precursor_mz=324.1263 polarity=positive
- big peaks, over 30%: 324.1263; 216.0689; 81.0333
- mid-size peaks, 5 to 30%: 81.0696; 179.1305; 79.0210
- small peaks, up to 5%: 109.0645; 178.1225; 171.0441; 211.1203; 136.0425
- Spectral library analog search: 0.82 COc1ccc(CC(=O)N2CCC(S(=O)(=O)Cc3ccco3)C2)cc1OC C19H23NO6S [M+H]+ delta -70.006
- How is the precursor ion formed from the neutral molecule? [M+H]+
- Exact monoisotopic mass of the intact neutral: 323.1191
- MolecularFormula: C16H21NO4S
- Output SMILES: O=C(C1CC=CCC1)N1CCC(S(=O)(=O)Cc2ccco2)C1
- Which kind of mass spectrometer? Orbitrap ID-X
- Energy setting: 20% (normalized)
